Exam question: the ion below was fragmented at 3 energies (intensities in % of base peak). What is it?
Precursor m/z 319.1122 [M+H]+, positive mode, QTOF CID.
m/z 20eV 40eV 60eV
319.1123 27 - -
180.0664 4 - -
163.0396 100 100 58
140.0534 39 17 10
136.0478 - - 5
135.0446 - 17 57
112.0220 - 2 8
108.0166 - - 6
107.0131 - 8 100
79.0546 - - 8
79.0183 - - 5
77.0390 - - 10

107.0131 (C6H3O2+) becomes the base peak at high energy, while 163.0396 (C9H7O3+) holds that role at low energy.
{"formula": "C16H18N2O3S", "smiles": "CCC(NC(=O)c1ccc2c(c1)OCCO2)c1nc(C)cs1"}
